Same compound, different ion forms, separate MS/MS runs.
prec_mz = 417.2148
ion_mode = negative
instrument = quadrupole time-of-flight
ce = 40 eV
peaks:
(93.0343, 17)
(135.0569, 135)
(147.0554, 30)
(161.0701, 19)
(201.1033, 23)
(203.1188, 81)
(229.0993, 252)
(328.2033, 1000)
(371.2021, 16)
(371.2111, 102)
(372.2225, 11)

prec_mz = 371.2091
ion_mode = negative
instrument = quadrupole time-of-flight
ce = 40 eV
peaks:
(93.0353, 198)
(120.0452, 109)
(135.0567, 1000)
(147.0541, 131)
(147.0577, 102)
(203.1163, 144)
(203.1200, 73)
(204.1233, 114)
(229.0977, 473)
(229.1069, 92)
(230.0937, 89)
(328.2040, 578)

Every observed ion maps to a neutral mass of 372.2166 from 417.2148 as [M+HCOO]-; 372.2164 from 371.2091 as [M-H]-.
1. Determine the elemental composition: C20H28N4O3
2. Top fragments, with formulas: from the [M-H]- precursor, 328.2040 C19H26N3O2-, 229.0977 C13H13N2O2-, 135.0567 C7H7N2O-, 120.0452 C7H6NO-, 93.0353 C6H5O-
3. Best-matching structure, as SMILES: CC1CCCN(C(=O)C2CCN(C(=O)c3cccc(NC(N)=O)c3)CC2)C1
